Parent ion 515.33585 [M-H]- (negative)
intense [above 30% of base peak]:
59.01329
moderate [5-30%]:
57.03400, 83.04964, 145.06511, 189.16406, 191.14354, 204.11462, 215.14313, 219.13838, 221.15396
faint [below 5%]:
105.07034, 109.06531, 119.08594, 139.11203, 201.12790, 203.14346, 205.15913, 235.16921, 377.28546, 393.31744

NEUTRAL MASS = 516.3451
FORMULA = C31H48O6
FRAGMENTS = 221.15396 C14H21O2-; 219.13838 C14H19O2-; 215.14313 C15H19O-; 204.11462 C13H16O2-; 189.16406 C14H21-; 145.06511 C10H9O-; 59.01329 C2H3O2-; 57.03400 C3H5O-
RDBE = 8
NP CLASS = Terpenoids / Triterpenoids
SMILES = CC(=O)OC1CC2(C)C(CC(O)C3C4(C)CCC(O)C(C)C4CCC32C)C1=C(CCC=C(C)C)C(=O)O
NAME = fusidic acid
INSTRUMENT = Orbitrap ID-X
COLLISION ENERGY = NCE 60%
